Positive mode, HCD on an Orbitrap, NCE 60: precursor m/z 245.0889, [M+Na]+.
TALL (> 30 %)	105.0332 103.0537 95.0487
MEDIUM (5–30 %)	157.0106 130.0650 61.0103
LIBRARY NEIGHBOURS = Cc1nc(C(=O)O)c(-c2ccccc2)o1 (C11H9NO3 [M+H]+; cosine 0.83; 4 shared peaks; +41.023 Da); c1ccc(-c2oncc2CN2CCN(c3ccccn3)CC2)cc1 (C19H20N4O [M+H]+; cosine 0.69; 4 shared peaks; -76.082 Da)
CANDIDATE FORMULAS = C6H15ClN6O (+0.4 ppm), C9H16F2N2S (-2.5 ppm), C11H14N2O3 (-3.4 ppm); 4 CHNOPSFCl formulas within 5 ppm
FORMULA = C11H14N2O3
FRAGMENTS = 105.0332 C7H5O+
SMILES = CC(C)(NC(=O)Nc1ccccc1)C(=O)O
